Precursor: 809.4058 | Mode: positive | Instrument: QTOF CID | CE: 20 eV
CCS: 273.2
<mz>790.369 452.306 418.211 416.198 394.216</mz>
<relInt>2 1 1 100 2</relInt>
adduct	[2M+Na]+
formula	C20H31N3O3S
